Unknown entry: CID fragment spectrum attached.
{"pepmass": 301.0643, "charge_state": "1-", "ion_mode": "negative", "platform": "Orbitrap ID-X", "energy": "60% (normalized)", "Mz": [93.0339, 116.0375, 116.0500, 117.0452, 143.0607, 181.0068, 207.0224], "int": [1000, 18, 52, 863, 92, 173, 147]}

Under [M-H]-, neutral M equals 301.0643 + 1.0073 = 302.0716 Da.
There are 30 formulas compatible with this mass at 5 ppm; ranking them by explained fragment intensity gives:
C9H15N6O2PS +0.3 ppm, 100%
C8H11FN8O2S +2.0 ppm, 100%
C15H14N2O3S -3.1 ppm, 100%
C10H15ClN6OS -0.3 ppm, 93%
C13H8F2N6O -3.9 ppm, 93%
Tie-break: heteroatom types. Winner C15H14N2O3S (-3.1 ppm, RDBE 10); runner-up C9H15N6O2PS needs more element kinds.
Fragment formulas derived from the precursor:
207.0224 C9H7N2O2S-, loss of C6H6O
181.0068 C7H5N2O2S-, loss of C8H8O
117.0452 C7H5N2-, loss of C8H8O3S
93.0339 C6H5O-, loss of C9H8N2O2S
Solution: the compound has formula C15H14N2O3S and SMILES O=S(=O)(CCOc1ccccc1)c1nc2ccccc2[nH]1.
